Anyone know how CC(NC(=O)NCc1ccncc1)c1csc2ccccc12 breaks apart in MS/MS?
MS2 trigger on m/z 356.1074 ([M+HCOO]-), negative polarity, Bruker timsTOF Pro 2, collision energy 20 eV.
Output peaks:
strong (>30%): 310.101 176.054
medium (5-30%): 267.097
